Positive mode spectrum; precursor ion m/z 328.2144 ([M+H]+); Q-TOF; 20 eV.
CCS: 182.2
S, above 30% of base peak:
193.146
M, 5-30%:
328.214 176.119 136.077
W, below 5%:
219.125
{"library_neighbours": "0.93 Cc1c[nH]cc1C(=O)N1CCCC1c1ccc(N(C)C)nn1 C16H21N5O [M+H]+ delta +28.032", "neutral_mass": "327.2059", "formula": "C18H25N5O", "precursor_ion": "C18H26N5O+", "fragments": "193.146 C10H17N4+; 176.119 C10H14N3+; 136.077 C8H10NO+", "name": "N,N-dimethyl-6-[1-(2-propyl-1H-pyrrole-3-carbonyl)pyrrolidin-2-yl]pyridazin-3-amine", "smiles": "CCCc1[nH]ccc1C(=O)N1CCCC1c1ccc(N(C)C)nn1"}
